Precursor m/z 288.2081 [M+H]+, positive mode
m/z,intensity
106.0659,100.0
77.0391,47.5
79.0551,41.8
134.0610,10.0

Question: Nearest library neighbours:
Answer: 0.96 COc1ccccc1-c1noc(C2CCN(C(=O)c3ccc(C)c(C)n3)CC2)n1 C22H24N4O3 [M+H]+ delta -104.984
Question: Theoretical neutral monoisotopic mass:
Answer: 287.1998
Question: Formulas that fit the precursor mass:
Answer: C16H30ClNO (-2.7 ppm), C17H25N3O (+3.7 ppm), C14H29N3OS (-8.0 ppm); 8 CHNOPSFCl formulas within 10 ppm
Question: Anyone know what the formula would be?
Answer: C17H25N3O
Question: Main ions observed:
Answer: 134.0610 C8H8NO+; 106.0659 C7H8N+; 79.0551 C6H7+; 77.0391 C6H5+
Question: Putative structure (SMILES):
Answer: Cc1ccc(C(=O)N2CCC(NCC3CC3)CC2)c(C)n1
Question: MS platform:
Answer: Bruker timsTOF Pro 2
Question: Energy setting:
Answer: 60 eV
